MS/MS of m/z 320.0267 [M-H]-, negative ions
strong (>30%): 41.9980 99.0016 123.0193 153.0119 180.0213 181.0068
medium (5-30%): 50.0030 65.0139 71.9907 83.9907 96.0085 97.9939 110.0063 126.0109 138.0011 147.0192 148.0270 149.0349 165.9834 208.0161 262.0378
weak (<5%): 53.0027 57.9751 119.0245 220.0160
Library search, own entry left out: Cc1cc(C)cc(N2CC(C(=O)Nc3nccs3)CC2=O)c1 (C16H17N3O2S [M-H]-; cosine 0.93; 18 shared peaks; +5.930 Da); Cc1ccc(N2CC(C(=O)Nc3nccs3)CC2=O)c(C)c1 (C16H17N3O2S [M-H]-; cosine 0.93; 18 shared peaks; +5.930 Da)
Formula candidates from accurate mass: C14H12ClN3O2S (+0.3 ppm), C14H9ClF5N (-1.2 ppm), C8H7F3N7O2P (-3.5 ppm), C18H9FNO2P (-4.7 ppm); 42 CHNOPSFCl formulas within 5 ppm
Formula: C14H12ClN3O2S
Which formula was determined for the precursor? C14H11ClN3O2S-
Annotated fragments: 153.0119 C8H6ClO-, 99.0016 C3H3N2S-, 41.9980 CNO-
Motif-indicating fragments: 41.9980 = cyanate
Substructures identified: amide; lactam; benzene ring; thiazole; aryl chloride
Translate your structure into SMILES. O=C(Nc1nccs1)C1CC(=O)N(c2cccc(Cl)c2)C1
MS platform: Orbitrap ID-X
Which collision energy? NCE 60
